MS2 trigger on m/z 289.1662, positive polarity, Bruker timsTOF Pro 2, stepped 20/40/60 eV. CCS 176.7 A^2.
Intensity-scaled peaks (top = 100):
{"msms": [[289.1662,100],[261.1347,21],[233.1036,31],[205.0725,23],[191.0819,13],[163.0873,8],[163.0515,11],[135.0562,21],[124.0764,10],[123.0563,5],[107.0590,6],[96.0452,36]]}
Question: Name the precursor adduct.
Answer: [M+H]+
Question: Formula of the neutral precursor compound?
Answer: C15H20N4O2
Question: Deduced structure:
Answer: C1(c2cc(=O)n(Cc3nc(CC(C)C)no3)cn2)CCC1
